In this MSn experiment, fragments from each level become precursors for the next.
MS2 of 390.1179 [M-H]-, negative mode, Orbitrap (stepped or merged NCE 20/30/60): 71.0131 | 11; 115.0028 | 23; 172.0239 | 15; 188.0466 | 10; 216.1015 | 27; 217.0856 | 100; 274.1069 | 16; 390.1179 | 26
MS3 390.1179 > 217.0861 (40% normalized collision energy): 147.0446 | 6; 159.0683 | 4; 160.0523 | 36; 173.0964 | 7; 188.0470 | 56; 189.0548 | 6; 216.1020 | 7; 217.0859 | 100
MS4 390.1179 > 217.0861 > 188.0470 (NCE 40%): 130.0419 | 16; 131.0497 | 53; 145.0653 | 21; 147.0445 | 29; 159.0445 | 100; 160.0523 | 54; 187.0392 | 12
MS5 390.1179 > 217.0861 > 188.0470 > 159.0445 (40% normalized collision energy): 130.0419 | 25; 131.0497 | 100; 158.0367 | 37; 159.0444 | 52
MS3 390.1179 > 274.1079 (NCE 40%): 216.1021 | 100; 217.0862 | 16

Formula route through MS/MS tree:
C19H20NO8- -(C6H7NO5)-> C13H13O3- -(C2H5)-> C11H8O3- -(CHO)-> C10H7O2-
C19H20NO8- -(C4H4O4)-> C15H16NO4-
Formula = C19H21NO8
Smiles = CCCc1cc(=O)oc2c(C)c(OCC(=O)NC(CC(=O)O)C(=O)O)ccc12
Name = EiM07-16913
